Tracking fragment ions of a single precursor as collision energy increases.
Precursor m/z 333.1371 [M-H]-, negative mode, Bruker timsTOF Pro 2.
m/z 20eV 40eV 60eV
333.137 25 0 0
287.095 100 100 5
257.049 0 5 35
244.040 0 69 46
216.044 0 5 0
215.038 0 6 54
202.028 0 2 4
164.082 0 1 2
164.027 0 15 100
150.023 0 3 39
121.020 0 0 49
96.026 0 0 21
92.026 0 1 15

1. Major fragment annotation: 287.095 C14H12FN4O2-, 257.049 C12H6FN4O2-, 215.038 C10H4FN4O-, 121.020 C6H2FN2-, 96.026 C5H3FN-
2. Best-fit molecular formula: C16H19FN4O3
3. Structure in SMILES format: CCCCc1nc(NC(=O)c2cncc(F)c2)c(C(=O)OCC)[nH]1
